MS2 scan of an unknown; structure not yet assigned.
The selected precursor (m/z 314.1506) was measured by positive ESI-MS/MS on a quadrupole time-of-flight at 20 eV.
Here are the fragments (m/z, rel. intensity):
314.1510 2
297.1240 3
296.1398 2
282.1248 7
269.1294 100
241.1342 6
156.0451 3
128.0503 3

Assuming [M+H]+, subtracting the adduct gives 314.1506 - 1.0073 = 313.1433 Da for the neutral.
Neutral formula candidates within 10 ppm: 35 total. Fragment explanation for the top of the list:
C9H21ClFN7O2 +1.3 ppm, 97%
C8H21FN7O3P +1.8 ppm, 100%
C17H19N3O3 +2.2 ppm, 100%
C9H23N5O5S +4.3 ppm, 95%
Rather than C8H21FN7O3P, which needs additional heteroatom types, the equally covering C17H19N3O3 is selected (+2.2 ppm, RDBE 10).
Explaining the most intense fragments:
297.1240 C17H17N2O3+, loss of ammonia (H3N)
282.1248 C16H16N3O2+, loss of methanol (CH4O)
269.1294 C16H17N2O2+, loss of formamide (or NH3 + CO) (CH3NO)
241.1342 C15H17N2O+, loss of C2H3NO2
128.0503 C9H6N+, loss of C8H14N2O3
Confirmed: COCC1(C(N)=O)CCCN1C(=O)c1ccc2ccccc2n1 (C17H19N3O3).
Note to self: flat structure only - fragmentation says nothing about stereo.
